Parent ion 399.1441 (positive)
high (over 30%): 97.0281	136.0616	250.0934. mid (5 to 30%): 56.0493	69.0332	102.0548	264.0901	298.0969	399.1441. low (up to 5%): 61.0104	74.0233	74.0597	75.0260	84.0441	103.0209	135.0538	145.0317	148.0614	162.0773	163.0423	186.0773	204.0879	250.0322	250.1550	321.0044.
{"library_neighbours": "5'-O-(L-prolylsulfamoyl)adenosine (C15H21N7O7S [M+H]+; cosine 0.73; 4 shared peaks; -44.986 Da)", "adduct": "[M]+", "formula": "C15H23N6O5S+", "precursor_ion": "C15H23N6O5S+", "fragments": "298.0969 C11H16N5O3S+; 250.0934 C10H12N5O3+; 136.0616 C5H6N5+; 97.0281 C5H5O2+; 56.0493 C3H6N+", "class": "Nucleosides, nucleotides, and analogues > 5-deoxyribonucleosides > 5-deoxy-5-thionucleosides", "np_class": "Carbohydrates / Nucleosides / Purine nucleos(t)ides", "smiles": "C[S+](CCC(N)C(=O)O)CC1OC(n2cnc3c(N)ncnc32)C(O)C1O", "name": "S-adenosyl-L-methionine", "reported_from": "Homo sapiens, Arabidopsis thaliana", "instrument": "Orbitrap ID-X", "collision_energy": "NCE 15/20/60 merged"}
